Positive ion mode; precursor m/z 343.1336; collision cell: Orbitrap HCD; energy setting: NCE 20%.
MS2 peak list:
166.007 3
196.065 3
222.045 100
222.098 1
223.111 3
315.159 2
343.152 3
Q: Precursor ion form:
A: [M+H]+
Q: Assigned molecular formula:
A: C16H18N6OS
Q: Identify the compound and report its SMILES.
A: CCn1nnc2c(SCC(=O)NCCc3ccccc3)ncnc21
